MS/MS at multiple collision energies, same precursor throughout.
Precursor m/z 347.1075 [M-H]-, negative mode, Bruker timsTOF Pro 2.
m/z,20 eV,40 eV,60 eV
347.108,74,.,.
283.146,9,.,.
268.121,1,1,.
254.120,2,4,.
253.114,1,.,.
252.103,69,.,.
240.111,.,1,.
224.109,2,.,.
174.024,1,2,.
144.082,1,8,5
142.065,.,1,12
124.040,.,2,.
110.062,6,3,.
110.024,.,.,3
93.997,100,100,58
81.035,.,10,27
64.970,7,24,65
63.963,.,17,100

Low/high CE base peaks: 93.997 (CH4NO2S-) / 63.963 (O2S-).
1. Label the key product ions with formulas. 252.103 C16H14NO2-, 142.065 C10H8N-, 93.997 CH4NO2S-, 81.035 C5H5O-, 64.970 HO2S-, 63.963 O2S-
2. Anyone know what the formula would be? C17H20N2O4S
3. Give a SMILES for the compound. CNS(=O)(=O)c1cc(C(=O)NCC2(c3ccccc3)CC2)c(C)o1
4. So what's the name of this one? 2-methyl-5-(methylsulfamoyl)-N-[(1-phenylcyclopropyl)methyl]furan-3-carboxamide
